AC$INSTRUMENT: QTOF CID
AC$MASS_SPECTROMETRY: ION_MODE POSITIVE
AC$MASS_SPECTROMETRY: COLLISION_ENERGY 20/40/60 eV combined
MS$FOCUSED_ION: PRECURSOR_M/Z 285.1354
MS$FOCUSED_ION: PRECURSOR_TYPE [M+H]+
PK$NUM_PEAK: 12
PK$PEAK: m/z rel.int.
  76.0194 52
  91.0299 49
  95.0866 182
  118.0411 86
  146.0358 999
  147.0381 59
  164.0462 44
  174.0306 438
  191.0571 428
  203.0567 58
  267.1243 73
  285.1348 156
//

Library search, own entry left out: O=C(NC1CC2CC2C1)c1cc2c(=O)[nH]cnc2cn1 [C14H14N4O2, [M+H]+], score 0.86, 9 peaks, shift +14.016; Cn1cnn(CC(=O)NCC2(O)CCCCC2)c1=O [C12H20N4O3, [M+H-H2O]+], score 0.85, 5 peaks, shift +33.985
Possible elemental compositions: C15H16N4O2 (+2.8 ppm), C10H16F4N4O (+7.4 ppm), C11H22ClFN2O3 (-7.7 ppm), C12H26ClO3P (-9.5 ppm), C10H14F2N8 (-9.9 ppm); 26 CHNOPSFCl formulas within 10 ppm
What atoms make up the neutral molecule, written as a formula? C15H16N4O2
Which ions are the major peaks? 191.0571 C8H7N4O2+, 174.0306 C8H4N3O2+, 146.0358 C7H4N3O+
Elucidated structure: C1(C2(CNC(=O)c3cc4c(=O)[nH]cnc4cn3)CC2)CC1
